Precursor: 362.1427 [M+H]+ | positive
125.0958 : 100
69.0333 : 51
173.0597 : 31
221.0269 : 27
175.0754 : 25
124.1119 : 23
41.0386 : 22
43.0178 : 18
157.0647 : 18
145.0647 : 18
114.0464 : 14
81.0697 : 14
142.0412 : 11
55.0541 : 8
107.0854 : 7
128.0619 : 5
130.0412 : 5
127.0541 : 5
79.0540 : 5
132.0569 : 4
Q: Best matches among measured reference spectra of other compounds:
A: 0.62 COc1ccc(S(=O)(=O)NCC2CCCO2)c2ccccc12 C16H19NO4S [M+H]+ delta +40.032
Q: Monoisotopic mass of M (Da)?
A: 361.1348
Q: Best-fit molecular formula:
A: C19H23NO4S
Q: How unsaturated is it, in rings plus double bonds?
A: 9
Q: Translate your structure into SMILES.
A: COc1ccc(S(=O)(=O)NC2(C)CCOC2C2CC2)c2ccccc12
Q: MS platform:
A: Orbitrap ID-X, MSn scans merged into one pseudo-MS2
Q: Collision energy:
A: merged NCE 15/20/40/60
